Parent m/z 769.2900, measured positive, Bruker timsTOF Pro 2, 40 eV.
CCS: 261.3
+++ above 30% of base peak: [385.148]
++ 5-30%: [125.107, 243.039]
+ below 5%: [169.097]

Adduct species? [2M+H]+
From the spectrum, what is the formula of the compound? C17H19F3N4O3
Annotate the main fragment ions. 385.148 C17H20F3N4O3+; 125.107 C7H13N2+
Molecular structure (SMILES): CNC(=O)C1(C)CCN(C(=O)c2ccc3c(c2)[nH]c(=O)n3CC(F)(F)F)C1
